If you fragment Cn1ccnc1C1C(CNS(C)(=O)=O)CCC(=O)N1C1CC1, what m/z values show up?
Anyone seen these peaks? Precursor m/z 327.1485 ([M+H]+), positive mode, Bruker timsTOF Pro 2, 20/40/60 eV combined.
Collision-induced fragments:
[327.149] 100.0 <C14H23N4O3S+> | [270.092] 83.5 <C11H16N3O3S+> | [133.077] 38.0 <C8H9N2+> | [163.089] 37.9 <C6H15N2OS+> | [220.146] 28.0 <C12H18N3O+> | [121.077] 27.1 <C7H9N2+> | [135.093] 17.9 <C8H11N2+> | [150.093] 15.7 <C9H12NO+> | [147.093] 14.2 <C9H11N2+> | [232.146] 13.3 <C13H18N3O+> | [175.088] 12.9 <C10H11N2O+> | [192.114] 10.9 <C10H14N3O+> | [83.062] 9.9 <C4H7N2+> | [162.104] 7.5 <C9H12N3+> | [120.070] 7.0 | [95.062] 6.6 <C5H7N2+> | [193.101] 6.0 <C7H17N2O2S+> | [118.054] 4.8 <C7H6N2+> | [242.097] 3.3 <C10H16N3O2S+> | [190.098] 3.0 <C10H12N3O+>
Ion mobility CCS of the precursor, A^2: 170.5
